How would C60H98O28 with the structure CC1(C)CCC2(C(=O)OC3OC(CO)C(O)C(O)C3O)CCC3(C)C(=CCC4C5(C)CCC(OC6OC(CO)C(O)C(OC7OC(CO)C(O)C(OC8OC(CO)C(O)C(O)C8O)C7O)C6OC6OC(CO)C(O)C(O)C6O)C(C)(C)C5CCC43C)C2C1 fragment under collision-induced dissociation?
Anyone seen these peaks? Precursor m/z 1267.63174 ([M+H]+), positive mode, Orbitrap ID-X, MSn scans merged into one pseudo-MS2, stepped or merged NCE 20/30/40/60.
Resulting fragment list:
41.03859 3 C3H5+
43.01784 4 C2H3O+
53.03854 5 C4H5+
55.01779 5 C3H3O+
57.03343 3 C3H5O+
61.02831 5 C2H5O2+
69.03328 14 C4H5O+
81.03321 6
85.02804 86 C4H5O2+
91.03852 9 C3H7O3+
97.02819 19 C5H5O2+
109.02823 7
127.03854 34 C6H7O3+
145.04907 100 C6H9O4+
163.05966 41 C6H11O5+
191.17950 4
203.17841 4
289.09180 8 C12H17O8+
325.11272 74 C12H21O10+
439.35648 5
